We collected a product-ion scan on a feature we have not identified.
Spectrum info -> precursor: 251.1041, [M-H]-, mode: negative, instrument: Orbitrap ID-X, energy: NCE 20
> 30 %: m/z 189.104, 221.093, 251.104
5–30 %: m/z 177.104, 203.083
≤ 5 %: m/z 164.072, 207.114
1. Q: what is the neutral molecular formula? C12H16N2O4
2. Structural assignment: CN(C)c1cccc(C(=O)NC(CO)C(=O)O)c1
3. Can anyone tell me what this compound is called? (2S)-2-{[3-(dimethylamino)phenyl]formamido}-3-hydroxypropanoic acid
